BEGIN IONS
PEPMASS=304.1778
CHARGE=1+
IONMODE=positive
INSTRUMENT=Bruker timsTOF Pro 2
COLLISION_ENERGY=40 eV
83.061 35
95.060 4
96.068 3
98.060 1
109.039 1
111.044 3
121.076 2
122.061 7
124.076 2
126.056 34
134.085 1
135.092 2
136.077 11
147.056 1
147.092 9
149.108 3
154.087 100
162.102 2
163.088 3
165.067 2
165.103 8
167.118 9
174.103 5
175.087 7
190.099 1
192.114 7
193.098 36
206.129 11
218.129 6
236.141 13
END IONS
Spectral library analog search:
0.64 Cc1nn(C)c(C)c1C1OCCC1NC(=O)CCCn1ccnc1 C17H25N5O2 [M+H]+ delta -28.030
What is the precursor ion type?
[M+H]+
Possible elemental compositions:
C7H23ClFN9O (+2.3 ppm), C14H26ClN3O2 (-2.7 ppm), C15H21N5O2 (+3.3 ppm), C14H25NO6 (+7.7 ppm), C10H19F2N9 (-8.7 ppm); 16 CHNOPSFCl formulas within 10 ppm
Empirical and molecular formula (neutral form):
C15H21N5O2
Parent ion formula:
C15H22N5O2+
Annotate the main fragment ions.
236.141 C12H18N3O2+; 193.098 C10H13N2O2+; 154.087 C8H12NO2+; 126.056 C6H8NO2+; 83.061 C4H7N2+
Notes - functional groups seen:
amide, imidazole
Which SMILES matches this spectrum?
Cn1ccnc1C1OCCCC1C(=O)NCCn1ccnc1
